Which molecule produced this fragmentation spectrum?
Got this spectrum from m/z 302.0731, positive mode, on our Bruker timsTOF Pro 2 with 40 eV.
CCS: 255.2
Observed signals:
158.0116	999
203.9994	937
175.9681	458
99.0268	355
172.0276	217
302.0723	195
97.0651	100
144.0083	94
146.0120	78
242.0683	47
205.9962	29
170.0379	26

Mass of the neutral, [M+H]+ basis: 302.0731 - 1.0073 = 301.0658 Da
Formula: C12H16ClN3O2S, +2.2 ppm, RDBE 6 (one of 51 candidates at 10 ppm).
Taking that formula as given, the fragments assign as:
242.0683 C10H13ClN3O2+, loss of C2H4S
203.9994 C6H7ClN3OS+, loss of C6H10O
172.0276 C6H7ClN3O+, loss of C6H10OS
158.0116 C5H5ClN3O+, loss of C7H12OS
146.0120 C4H5ClN3O+, loss of C8H12OS
99.0268 C5H7S+, loss of C7H10ClN3O2
97.0651 C6H9O+, loss of C6H8ClN3OS
Record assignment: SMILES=O=c1[nH]ncc(N2CCSC3(CCOCC3)C2)c1Cl; formula=C12H16ClN3O2S
